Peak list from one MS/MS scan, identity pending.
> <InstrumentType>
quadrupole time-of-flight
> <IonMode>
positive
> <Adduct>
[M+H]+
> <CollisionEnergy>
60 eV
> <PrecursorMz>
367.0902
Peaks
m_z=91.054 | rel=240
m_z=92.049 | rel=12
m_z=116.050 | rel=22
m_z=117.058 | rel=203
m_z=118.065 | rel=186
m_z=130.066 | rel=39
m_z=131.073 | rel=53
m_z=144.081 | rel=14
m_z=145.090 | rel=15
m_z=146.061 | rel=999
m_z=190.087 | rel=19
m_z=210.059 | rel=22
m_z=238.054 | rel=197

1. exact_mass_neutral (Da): 366.0820
2. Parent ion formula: C15H19N4O3S2+
3. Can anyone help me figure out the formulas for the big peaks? 238.054 C11H12NO3S+, 146.061 C9H8NO+, 118.065 C8H8N+, 117.058 C8H7N+, 91.054 C7H7+
4. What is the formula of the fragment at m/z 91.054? C7H7+
5. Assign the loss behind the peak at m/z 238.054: C4H7N3S
6. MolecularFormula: C15H18N4O3S2
7. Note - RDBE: 9
8. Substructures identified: amide; aniline nitrogen; sulfonamide; benzene ring
9. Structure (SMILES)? CCc1nnc(NC(=O)c2ccc(N3CCCS3(=O)=O)cc2C)s1
10. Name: 4-(1,1-dioxo-1lambda6,2-thiazolidin-2-yl)-N-(5-ethyl-1,3,4-thiadiazol-2-yl)-2-methylbenzamide
